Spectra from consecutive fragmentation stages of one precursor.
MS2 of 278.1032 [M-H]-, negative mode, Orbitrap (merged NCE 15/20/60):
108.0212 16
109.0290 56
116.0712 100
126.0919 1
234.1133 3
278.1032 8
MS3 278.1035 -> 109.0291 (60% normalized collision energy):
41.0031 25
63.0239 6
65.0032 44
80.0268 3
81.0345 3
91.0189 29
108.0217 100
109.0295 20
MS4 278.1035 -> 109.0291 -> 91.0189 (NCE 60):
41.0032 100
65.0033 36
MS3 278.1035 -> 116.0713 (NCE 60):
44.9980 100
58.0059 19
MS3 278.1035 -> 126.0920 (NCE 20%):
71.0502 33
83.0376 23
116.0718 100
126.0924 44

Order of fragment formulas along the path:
C14H16NO5- -(C8H11NO3)-> C6H5O2- -(H2O)-> C6H3O-
C14H16NO5- -(C9H6O3)-> C5H10NO2-
C14H16NO5- -(C7H4O4)-> C7H12NO-
From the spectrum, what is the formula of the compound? C14H17NO5
Proposed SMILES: CCCN(CC(=O)O)C(=O)C1COc2ccccc2O1
